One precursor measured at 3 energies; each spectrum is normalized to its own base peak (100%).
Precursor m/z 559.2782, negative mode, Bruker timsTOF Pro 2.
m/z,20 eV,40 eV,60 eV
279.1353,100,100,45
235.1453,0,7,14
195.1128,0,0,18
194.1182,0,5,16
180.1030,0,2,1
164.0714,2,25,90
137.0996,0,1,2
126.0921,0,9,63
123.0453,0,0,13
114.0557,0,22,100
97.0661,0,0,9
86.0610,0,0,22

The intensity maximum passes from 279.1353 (C14H19N2O4-) at low energy to 114.0557 (C5H8NO2-) at high energy.
ADDUCT: [2M-H]-
FRAGMENTS: 279.1353 C14H19N2O4-; 235.1453 C13H19N2O2-; 195.1128 C10H15N2O2-; 164.0714 C9H10NO2-; 126.0921 C7H12NO-; 114.0557 C5H8NO2-; 86.0610 C4H8NO-
FORMULA: C14H20N2O4
NAME: 2-{N-cyclopropyl-2-[(3,5-dimethyl-1,2-oxazol-4-yl)methyl]propanamido}acetic acid
SMILES: Cc1noc(C)c1CC(C)C(=O)N(CC(=O)O)C1CC1
